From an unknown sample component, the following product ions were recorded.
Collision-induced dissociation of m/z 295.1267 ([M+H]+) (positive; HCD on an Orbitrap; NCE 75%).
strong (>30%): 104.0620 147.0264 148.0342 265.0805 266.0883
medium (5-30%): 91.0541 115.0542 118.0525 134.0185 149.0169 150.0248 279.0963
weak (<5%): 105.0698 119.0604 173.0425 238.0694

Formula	C18H18N2S
Name	Fatostatin
Smiles	CCCc1cc(-c2nc(-c3ccc(C)cc3)cs2)ccn1
